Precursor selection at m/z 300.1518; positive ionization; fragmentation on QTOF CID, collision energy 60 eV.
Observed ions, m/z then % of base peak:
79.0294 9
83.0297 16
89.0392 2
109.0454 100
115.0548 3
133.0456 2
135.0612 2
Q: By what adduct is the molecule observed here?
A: [M+H]+
Q: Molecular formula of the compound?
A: C17H18FN3O
Q: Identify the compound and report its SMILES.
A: O=C(NCC1(c2ccc(F)cc2)CCCC1)c1cnccn1
Q: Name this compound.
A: N-{[1-(4-fluorophenyl)cyclopentyl]methyl}pyrazine-2-carboxamide
